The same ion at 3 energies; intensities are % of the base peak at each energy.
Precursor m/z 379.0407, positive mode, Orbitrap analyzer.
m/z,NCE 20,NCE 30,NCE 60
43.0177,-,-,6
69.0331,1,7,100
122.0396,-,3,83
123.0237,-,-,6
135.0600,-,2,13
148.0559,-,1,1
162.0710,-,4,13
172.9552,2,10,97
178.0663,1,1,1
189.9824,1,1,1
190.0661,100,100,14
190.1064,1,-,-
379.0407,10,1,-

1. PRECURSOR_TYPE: [M+H]+
2. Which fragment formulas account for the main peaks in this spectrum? 190.0661 C11H9FNO+; 172.9552 C7H3Cl2O+; 162.0710 C10H9FN+
3. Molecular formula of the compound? C18H13Cl2FN2O2
4. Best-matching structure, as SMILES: O=C(NCCc1coc(-c2ccc(F)cc2)n1)c1cccc(Cl)c1Cl
